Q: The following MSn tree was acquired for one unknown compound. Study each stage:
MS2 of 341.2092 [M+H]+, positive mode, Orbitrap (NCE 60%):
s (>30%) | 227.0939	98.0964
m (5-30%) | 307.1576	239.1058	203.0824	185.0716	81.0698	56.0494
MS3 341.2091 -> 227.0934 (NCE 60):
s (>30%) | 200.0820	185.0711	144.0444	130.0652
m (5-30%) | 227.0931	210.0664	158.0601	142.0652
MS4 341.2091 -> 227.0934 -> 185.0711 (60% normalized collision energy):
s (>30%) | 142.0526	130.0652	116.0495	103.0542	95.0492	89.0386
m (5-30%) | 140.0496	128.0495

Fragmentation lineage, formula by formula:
C18H25N6O+ -(C6H14N2)-> C12H11N4O+ -(CH2N2)-> C11H9N2O+
formula: C18H24N6O
class: Organoheterocyclic compounds > Diazines > Pyrimidines and pyrimidine derivatives
smiles: Cc1cccc(Nc2nc(NC3CCCCC3N)ncc2C(N)=O)c1
